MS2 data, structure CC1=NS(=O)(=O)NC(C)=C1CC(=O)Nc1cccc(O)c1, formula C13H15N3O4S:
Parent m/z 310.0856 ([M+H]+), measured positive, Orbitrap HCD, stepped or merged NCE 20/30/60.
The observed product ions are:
MINOR at m/z 80.0491 [C5H6N+]	213.1021 [C13H13N2O+]	292.0750 [C13H14N3O3S+].
INTERMEDIATE at m/z 42.0337 [C2H4N+]	65.0383 [C5H5+]	68.0491 [C4H6N+]	70.0648 [C4H8N+]	79.0210	111.0437	134.0599 [C8H8NO+]	189.1023 [C11H13N2O+]	201.0329 [C7H9N2O3S+]	229.0972 [C13H13N2O2+]	230.1290 [C13H16N3O+]	231.1129 [C13H15N2O2+]	310.0856 [C13H16N3O4S+].
DOMINANT at m/z 82.0647 [C5H8N+]	109.0757 [C6H9N2+]	110.0599 [C6H8NO+]	173.0380 [C6H9N2O2S+].
